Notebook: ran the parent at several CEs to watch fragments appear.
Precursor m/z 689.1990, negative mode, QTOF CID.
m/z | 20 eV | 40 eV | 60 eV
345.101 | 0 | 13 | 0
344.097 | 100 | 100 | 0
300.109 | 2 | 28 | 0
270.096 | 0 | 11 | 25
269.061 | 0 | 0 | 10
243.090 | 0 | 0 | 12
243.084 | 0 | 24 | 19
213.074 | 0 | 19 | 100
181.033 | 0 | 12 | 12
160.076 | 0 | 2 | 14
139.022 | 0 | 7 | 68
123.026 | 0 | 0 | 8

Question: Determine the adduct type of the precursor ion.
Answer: [2M-H]-
Question: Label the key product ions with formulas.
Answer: 344.097 C18H18NO4S-, 270.096 C16H16NOS-, 181.033 C9H9O2S-, 160.076 C10H10NO-, 139.022 C7H7OS-
Question: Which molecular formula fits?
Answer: C18H19NO4S
Question: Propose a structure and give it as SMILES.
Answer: Cc1ccc(CN(CC(=O)O)C(=O)c2cc3c(s2)CCOC3)cc1
